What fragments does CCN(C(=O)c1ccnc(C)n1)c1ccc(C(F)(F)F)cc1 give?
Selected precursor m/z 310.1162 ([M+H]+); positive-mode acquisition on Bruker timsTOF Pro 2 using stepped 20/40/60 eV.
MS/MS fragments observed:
93.0452	19
94.0527	9
95.0607	28
145.0263	9
166.0469	3
176.0309	5
186.0528	5
196.0371	9
198.0529	8
213.0636	6
214.0477	4
224.0321	10
224.0681	4
237.0401	3
242.0792	6
252.0636	18
254.0905	4
269.0901	69
282.1214	7
310.1167	100
CCS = 170.1
